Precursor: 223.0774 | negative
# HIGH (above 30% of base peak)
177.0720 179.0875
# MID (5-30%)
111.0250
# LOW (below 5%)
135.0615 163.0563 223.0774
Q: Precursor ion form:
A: [M-H]-
Q: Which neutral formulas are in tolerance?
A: C9H18Cl2N2 (-0.1 ppm), C12H13FO3 (-0.9 ppm), C5H13FN6OS (-3.9 ppm); 8 CHNOPSFCl formulas within 5 ppm
Q: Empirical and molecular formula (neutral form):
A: C12H13FO3
Q: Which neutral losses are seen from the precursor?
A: CO2 (carbon dioxide) to 179.0875, CH2O2 (formic acid (or H2O + CO)) to 177.0720
Q: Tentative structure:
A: O=C(O)C1(c2cccc(F)c2)CCOCC1
Q: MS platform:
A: Orbitrap ID-X
Q: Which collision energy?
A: NCE 15%
